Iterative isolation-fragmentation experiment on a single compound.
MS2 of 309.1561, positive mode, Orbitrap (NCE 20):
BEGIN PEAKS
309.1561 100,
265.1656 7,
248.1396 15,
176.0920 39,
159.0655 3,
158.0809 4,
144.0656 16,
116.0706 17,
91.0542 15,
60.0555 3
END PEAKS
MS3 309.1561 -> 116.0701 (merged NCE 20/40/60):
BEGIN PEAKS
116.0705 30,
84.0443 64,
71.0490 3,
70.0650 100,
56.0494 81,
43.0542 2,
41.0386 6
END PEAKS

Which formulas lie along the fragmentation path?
C14H21N4O4+ -(C9H11N3O2)-> C5H10NO2+
1. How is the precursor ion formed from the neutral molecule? [M+H]+
2. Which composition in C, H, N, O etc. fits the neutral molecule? C14H20N4O4
3. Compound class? Benzyloxycarbonyls
4. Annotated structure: NC(N)=NCCCC(NC(=O)OCc1ccccc1)C(=O)O
5. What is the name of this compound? (2S)-5-carbamimidamido-2-(phenylmethoxycarbonylamino)pentanoic acid
